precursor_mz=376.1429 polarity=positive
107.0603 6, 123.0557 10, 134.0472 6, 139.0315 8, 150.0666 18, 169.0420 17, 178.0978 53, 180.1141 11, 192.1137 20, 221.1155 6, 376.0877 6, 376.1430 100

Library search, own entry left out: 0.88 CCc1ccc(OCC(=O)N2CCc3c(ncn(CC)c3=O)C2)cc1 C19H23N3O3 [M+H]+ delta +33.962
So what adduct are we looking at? [M+H]+
Formula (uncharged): C19H22ClN3O3
Which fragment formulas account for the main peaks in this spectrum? 192.1137 C10H14N3O+; 178.0978 C9H12N3O+; 150.0666 C7H8N3O+
What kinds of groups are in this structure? amide; benzene ring; pyrimidine; aryl chloride
Structural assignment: Cc1cc(OCC(=O)N2CCc3c(ncn(CC)c3=O)C2)cc(C)c1Cl
Name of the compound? 7-[2-(4-chloro-3,5-dimethylphenoxy)acetyl]-3-ethyl-3H,4H,5H,6H,7H,8H-pyrido[3,4-d]pyrimidin-4-one
Instrument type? Bruker timsTOF Pro 2
Which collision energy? stepped 20/40/60 eV
Collision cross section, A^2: 198.8
